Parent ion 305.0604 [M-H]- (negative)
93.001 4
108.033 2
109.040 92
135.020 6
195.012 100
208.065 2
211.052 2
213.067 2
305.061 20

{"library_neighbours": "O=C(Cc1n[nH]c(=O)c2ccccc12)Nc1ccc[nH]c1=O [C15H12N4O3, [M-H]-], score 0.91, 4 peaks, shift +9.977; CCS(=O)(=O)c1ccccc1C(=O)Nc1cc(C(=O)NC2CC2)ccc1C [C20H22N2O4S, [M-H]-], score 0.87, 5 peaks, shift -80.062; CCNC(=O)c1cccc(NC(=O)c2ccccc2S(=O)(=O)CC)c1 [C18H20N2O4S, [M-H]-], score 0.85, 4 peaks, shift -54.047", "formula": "C14H14N2O4S", "smiles": "CCS(=O)(=O)c1ccccc1C(=O)Nc1cnccc1O", "name": "2-(ethanesulfonyl)-N-(4-hydroxypyridin-3-yl)benzamide", "instrument": "Bruker timsTOF Pro 2", "collision_energy": "20 eV", "ccs": "165.9"}
